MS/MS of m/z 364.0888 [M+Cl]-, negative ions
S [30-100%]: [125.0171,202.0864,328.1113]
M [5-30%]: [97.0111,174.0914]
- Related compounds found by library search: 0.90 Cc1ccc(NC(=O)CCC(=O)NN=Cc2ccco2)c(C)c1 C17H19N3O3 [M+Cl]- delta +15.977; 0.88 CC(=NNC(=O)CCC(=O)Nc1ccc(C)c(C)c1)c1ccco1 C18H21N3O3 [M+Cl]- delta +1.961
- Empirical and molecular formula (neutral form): C17H19N3O2S
- Which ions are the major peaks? 328.1113 C17H18N3O2S-; 202.0864 C12H12NO2-
- What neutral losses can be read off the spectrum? ClH (hydrogen chloride) to 328.1113
- Connectivity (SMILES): Cc1ccc(NC(=O)CCC(=O)NN=Cc2cccs2)cc1C
- Instrument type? Orbitrap ID-X
- Energy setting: NCE 15/20/60 merged
